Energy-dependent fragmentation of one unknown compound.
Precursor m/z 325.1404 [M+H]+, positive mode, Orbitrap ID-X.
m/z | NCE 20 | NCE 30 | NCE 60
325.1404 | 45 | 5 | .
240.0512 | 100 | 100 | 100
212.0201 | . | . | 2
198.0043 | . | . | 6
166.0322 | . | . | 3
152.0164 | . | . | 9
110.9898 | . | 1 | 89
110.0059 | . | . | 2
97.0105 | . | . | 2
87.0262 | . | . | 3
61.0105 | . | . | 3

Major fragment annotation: 240.0512 C11H14NOS2+, 110.9898 C5H3OS+. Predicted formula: C16H24N2OS2. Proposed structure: O=C(c1cccs1)N1CCCSCC1CN1CCCCC1.
